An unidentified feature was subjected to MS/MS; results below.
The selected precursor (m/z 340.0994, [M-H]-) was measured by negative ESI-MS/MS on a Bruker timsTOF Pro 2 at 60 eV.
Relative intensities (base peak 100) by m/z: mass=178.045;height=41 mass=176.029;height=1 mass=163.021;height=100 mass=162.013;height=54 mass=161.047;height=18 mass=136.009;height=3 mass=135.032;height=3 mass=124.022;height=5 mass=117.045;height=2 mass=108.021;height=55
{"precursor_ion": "C15H14N7OS-", "formula": "C15H15N7OS", "rdbe": "12", "smiles": "CCc1cc2c(NC(C)c3nnc4c(=O)[nH]ccn34)ncnc2s1"}
